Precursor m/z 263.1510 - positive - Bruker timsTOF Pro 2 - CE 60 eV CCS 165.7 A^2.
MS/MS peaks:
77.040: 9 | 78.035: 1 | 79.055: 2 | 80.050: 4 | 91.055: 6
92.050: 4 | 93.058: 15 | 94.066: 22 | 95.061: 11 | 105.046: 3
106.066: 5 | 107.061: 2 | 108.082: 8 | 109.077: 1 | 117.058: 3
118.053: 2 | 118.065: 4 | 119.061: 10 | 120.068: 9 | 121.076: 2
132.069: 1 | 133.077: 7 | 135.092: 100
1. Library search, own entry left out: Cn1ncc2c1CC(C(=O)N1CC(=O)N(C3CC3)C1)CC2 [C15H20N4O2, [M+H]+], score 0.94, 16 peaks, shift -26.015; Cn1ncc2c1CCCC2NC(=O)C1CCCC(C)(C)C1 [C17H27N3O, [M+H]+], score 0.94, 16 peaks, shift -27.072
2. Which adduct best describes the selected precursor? [M+H]+
3. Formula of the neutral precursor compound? C13H18N4O2
4. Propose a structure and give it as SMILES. CN1CN(C(=O)C2CCc3cnn(C)c3C2)CC1=O
